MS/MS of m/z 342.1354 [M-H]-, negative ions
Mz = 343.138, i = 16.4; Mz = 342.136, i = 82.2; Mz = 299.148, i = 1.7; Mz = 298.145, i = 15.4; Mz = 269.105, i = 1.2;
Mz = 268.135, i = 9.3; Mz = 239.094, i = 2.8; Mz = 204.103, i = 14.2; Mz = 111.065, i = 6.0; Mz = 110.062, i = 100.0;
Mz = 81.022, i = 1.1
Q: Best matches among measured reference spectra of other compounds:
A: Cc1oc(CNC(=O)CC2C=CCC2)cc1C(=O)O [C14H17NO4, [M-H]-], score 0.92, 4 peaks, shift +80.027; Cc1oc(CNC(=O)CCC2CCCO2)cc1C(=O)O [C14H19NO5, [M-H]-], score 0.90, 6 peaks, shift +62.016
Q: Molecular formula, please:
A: C19H21NO5
Q: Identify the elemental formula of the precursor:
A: C19H20NO5-
Q: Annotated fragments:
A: 298.145 C18H20NO3-, 268.135 C17H18NO2-, 204.103 C12H14NO2-, 110.062 C6H8NO-
Q: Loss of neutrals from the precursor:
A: CO2 (carbon dioxide) to 298.145
Q: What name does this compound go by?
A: 2-methyl-5-{[(2-phenyloxan-3-yl)formamido]methyl}furan-3-carboxylic acid
Q: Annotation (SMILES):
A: c1c(CNC(=O)C2CCCOC2c2ccccc2)oc(C)c1C(=O)O
Q: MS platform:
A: Bruker timsTOF Pro 2
Q: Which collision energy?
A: 20 eV
Q: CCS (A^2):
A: 186.1
